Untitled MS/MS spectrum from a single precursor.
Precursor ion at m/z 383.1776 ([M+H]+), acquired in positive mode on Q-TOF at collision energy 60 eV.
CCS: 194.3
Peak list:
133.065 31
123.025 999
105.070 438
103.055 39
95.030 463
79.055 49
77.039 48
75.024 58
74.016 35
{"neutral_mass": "382.1693", "precursor_ion": "C22H24FN2O3+", "fragments": "123.025 C7H4FO+, 105.070 C8H9+, 95.030 C6H4F+", "formula": "C22H23FN2O3", "rdbe": "12", "groups": "amide; benzene ring; piperidine; aryl fluoride", "smiles": "O=C(NCc1ccc2c(c1)COC2)C1CCCN(C(=O)c2ccc(F)cc2)C1"}
